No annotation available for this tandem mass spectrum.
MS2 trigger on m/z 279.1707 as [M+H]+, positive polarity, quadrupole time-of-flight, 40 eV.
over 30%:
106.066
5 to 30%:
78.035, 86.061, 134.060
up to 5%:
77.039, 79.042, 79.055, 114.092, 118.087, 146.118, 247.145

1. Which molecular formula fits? C15H22N2O3
2. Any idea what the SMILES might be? COCCC1COCCN1C(=O)C(C)c1cccnc1
